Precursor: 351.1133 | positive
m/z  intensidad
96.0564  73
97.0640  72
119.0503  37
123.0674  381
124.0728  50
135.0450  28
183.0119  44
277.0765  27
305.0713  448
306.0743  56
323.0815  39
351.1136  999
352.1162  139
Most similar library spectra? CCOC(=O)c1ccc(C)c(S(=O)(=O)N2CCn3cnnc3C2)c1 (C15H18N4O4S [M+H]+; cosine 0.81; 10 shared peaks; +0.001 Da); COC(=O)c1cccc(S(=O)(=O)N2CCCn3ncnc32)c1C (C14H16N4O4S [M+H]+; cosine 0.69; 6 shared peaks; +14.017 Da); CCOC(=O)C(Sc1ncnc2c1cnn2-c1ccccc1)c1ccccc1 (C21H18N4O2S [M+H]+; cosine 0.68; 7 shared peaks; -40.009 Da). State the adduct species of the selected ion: [M+H]+. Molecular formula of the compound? C15H18N4O4S. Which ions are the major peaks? 323.0815 C13H15N4O4S+; 305.0713 C13H13N4O3S+; 183.0119 C8H7O3S+; 123.0674 C5H7N4+; 96.0564 C4H6N3+. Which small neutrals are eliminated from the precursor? C2H4 (ethylene) to 323.0815; C2H6O (ethanol) to 305.0713. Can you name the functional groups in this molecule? ester; sulfonamide; benzene ring. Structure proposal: CCOC(=O)c1cc(S(=O)(=O)N2CCn3cnnc3C2)ccc1C. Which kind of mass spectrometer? Bruker timsTOF Pro 2. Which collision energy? 20/40/60 eV combined. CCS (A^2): 178.1.
